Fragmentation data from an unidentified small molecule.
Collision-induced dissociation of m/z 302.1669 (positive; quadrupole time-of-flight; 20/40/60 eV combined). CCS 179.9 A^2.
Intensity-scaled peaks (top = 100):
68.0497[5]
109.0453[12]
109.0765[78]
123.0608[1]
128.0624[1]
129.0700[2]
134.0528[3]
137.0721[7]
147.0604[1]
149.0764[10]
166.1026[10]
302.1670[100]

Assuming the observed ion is [M+H]+, M is 302.1669 - 1.0073 = 301.1596 Da.
Formula: C17H20FN3O, +1.9 ppm, RDBE 9 (one of 21 candidates at 10 ppm).
My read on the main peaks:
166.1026 C10H13FN+, loss of C7H8N2O
149.0764 C10H10F+, loss of C7H11N3O
137.0721 C7H9N2O+, loss of C10H12FN
109.0765 C6H9N2+, loss of C11H12FNO
109.0453 C7H6F+, loss of C10H15N3O; fluorobenzyl
68.0497 C4H6N+, loss of C13H15FN2O
Here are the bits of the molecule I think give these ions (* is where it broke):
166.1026 *N1CCc2cc(F)ccc2C1C
149.0764 *CCc1cc(F)ccc1C(*)C
137.0721 *C(=O)Cc1c(C)n[nH]c1C
109.0765 *Cc1c(C)n[nH]c1C
Verdict: 2-(3,5-dimethyl-1H-pyrazol-4-yl)-1-(6-fluoro-1-methyl-1,2,3,4-tetrahydroisoquinolin-2-yl)ethan-1-one, formula C17H20FN3O, SMILES Cc1n[nH]c(C)c1CC(=O)N1CCc2cc(F)ccc2C1C.
